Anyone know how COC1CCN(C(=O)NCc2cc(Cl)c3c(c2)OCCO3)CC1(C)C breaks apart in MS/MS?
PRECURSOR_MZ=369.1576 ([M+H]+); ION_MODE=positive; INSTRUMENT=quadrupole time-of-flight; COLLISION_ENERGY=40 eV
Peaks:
M/Z	I	annotation
70.0655	9	C4H8N+
83.0856	8	C6H11+
88.0395	3
91.0548	3	C7H7+
95.0857	4	C7H11+
96.0823	2	C6H10N+
112.1124	54	C7H14N+
128.0708	3	C6H10NO2+
138.0919	8	C8H12NO+
144.1386	14	C8H18NO+
155.0259	6	C8H8ClO+
157.0058	4	C7H6ClO2+
165.0100	3	C9H6ClO+
170.1179	17	C9H16NO2+
183.0213	100	C9H8ClO2+
CCS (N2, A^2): 189.9
